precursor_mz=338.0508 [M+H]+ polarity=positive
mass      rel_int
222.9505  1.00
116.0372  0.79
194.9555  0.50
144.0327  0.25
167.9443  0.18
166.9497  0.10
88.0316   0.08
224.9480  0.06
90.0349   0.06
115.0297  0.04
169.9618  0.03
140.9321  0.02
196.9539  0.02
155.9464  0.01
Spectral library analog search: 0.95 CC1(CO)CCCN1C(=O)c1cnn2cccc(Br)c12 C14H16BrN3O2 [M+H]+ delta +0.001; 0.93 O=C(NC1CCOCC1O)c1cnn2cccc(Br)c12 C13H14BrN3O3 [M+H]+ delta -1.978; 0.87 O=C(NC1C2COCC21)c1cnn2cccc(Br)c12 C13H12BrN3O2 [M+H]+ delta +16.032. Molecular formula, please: C14H16BrN3O2. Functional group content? amide; alcohol; pyridine; pyrazole; aryl bromide. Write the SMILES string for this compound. CN(CC1(CO)CC1)C(=O)c1cnn2cccc(Br)c12. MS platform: Bruker timsTOF Pro 2. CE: 60 eV. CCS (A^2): 163.8.
